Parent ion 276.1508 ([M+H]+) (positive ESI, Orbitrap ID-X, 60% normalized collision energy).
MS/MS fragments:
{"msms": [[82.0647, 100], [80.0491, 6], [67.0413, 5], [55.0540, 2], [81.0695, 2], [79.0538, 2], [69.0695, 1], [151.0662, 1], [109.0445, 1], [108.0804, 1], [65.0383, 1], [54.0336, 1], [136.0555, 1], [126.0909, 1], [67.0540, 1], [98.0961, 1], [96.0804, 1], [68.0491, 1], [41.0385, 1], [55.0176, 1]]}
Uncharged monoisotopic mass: 275.1434
Which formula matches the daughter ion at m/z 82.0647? C5H8N+
Loss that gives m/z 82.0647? C10H11FN2O
Identify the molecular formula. C15H18FN3O
RDBE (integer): 8
Predicted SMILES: o1nc(-c2ccc(C)c(F)c2)nc1CCC1CCNC1
